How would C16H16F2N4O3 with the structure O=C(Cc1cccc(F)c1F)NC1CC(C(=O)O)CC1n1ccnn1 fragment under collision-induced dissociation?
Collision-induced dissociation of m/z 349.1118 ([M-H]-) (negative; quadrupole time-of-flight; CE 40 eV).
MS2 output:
68.025:16[C2H2N3-] 123.093:9 126.056:23[C6H8NO2-] 127.037:24[C7H5F2-] 167.082:5 177.078:3[C8H9N4O-] 195.089:100[C8H11N4O2-]
